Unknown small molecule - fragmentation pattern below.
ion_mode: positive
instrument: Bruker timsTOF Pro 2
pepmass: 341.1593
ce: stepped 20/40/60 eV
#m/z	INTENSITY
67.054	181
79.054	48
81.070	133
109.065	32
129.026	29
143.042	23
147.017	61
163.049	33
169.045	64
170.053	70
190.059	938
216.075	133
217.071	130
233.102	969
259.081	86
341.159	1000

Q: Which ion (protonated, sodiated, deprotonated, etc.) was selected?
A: [M+H]+
Q: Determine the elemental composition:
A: C16H19F3N4O
Q: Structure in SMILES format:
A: O=C(CC1C=CCC1)N1CCN(c2nccc(C(F)(F)F)n2)CC1
